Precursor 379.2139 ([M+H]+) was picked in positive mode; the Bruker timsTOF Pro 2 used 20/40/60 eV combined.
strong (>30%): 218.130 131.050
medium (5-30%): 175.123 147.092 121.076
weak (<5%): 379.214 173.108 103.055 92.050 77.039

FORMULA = C22H26N4O2
SMILES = N(C)(Cc1cc2ccccc2o1)C(=O)NC1CCN(c2ccc(C)cn2)CC1
NAME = 3-[(1-benzofuran-2-yl)methyl]-3-methyl-1-[1-(5-methylpyridin-2-yl)piperidin-4-yl]urea
